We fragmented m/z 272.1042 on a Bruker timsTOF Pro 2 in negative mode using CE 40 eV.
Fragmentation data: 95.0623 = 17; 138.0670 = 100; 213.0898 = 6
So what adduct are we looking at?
[M-H]-
Best-fit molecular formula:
C14H15N3O3
Q: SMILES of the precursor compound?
Cc1cc(C(=O)NCc2cccc(C(=O)O)c2)n(C)n1
